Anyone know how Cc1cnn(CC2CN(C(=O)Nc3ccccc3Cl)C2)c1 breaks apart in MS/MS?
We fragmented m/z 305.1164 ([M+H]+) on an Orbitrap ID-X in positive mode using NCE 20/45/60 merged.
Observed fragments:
#m/z | abundance | Annotation
68.0491 | 29 | C4H6N+
95.0600 | 264 | C5H7N2+
96.0440 | 39 | C5H6NO+
121.0757 | 46 | C7H9N2+
122.0835 | 34 | C7H10N2+
135.0914 | 99 | C8H11N2+
140.0260 | 30 | 
152.1179 | 75 | C8H14N3+
178.0973 | 999 | C9H12N3O+
223.0631 | 21 | C11H12ClN2O+
305.1161 | 929 | C15H18ClN4O+
